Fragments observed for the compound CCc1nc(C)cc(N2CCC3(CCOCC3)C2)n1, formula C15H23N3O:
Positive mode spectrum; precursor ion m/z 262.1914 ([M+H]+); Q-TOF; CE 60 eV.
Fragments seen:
big peaks: 121.076 [C7H9N2+] 122.083 [C7H10N2+] 148.087 [C8H10N3+] 150.103 [C8H12N3+]
mid-size peaks: 77.039 [C6H5+] 79.054 [C6H7+] 80.050 [C5H6N+] 94.065 [C6H8N+] 108.068 [C6H8N2+] 138.103 [C7H12N3+] 204.150 [C12H18N3+] 262.192 [C15H24N3O+]
